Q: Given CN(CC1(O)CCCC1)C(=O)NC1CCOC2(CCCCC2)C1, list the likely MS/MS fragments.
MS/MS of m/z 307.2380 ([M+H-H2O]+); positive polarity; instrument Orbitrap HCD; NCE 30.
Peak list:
STRONG (above 30% of base peak): m/z 112.1119 [C7H14N+] / 138.0914 [C8H12NO+] / 155.1179 [C8H15N2O+] / 211.1447 [C11H19N2O2+] / 307.2396 [C18H31N2O2+]
MEDIUM (5-30%): m/z 56.0493 [C3H6N+] / 71.0489 [C4H7O+] / 81.0697 [C6H9+] / 93.0696 [C7H9+] / 107.0854 [C8H11+] / 135.1168 [C10H15+] / 143.0817 [C6H11N2O2+] / 153.1275 [C10H17O+] / 181.1337 [C10H17N2O+]
WEAK (below 5%): m/z 79.0540 [C6H7+] / 193.1341 [C11H17N2O+]
